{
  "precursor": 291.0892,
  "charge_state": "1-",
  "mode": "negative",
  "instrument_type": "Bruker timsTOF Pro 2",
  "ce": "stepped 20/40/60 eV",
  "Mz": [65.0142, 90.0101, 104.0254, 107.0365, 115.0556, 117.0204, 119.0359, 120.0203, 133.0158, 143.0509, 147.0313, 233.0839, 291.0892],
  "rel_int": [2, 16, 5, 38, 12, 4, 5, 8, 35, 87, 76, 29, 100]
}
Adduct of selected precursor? [M-H]-
What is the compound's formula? C16H12N4O2
Assigned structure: c1cc2ccccc2cc1OCC(=O)Nc1[nH]ncc1C#N
Compound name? N-(4-cyano-1H-pyrazol-5-yl)-2-(naphthalen-2-yloxy)acetamide
